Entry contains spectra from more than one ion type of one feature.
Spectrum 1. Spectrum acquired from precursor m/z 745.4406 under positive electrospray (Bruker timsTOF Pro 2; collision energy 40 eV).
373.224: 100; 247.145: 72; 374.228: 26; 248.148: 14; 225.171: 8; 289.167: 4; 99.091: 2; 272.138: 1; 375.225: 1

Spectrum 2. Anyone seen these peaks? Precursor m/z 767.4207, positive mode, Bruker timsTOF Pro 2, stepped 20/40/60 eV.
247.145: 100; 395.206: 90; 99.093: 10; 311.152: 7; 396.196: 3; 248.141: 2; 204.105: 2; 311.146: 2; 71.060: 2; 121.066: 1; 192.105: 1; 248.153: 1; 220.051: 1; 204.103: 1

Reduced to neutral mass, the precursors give 372.2167 from 745.4406 as [2M+H]+; 372.2157 from 767.4207 as [2M+Na]+.
Q: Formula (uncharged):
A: C20H28N4O3
Q: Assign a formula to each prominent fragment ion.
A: from the [2M+Na]+ precursor, 395.206 C20H28N4NaO3+; 99.093 C5H11N2+
Q: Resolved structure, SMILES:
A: COc1cccc(CC(=O)N2CCN(Cc3noc(CC(C)C)n3)CC2)c1
